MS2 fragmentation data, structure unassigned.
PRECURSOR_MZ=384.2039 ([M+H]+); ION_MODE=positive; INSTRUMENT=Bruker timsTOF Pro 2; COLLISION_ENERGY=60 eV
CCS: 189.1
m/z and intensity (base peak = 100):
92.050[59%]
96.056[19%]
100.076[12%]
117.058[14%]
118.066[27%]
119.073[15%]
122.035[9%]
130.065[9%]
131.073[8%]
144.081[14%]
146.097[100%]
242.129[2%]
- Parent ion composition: C20H26N5O3+
- Write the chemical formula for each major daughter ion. 146.097 C10H12N+; 119.073 C8H9N+; 118.066 C8H8N+; 96.056 C4H6N3+; 92.050 C6H6N+
- Fragment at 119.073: C8H9N+
- Are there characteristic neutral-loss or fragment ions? 100.076 = methylene-morpholinium
- what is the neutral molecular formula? C20H25N5O3
- Detected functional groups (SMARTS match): amide, pyridine, morpholine, pyrazole
- SMILES: c1cc(NC(=O)C2(c3cccnc3)CCCC2)nn1CC(=O)N1CCOCC1
